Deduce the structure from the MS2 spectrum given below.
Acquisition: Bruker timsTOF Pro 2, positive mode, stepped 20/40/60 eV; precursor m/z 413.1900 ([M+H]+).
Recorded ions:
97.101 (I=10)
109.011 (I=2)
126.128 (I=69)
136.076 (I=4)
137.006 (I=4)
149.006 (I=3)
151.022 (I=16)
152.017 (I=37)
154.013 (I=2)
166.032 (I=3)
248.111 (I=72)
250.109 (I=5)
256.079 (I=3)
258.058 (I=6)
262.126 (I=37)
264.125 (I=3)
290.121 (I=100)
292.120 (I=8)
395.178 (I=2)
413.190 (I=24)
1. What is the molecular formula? C23H28N2O3S
2. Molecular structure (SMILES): COc1cccc(NC(=O)c2ccccc2SCC(=O)NCC2CCCCC2)c1
3. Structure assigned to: 2-({[(cyclohexylmethyl)carbamoyl]methyl}sulfanyl)-N-(3-methoxyphenyl)benzamide
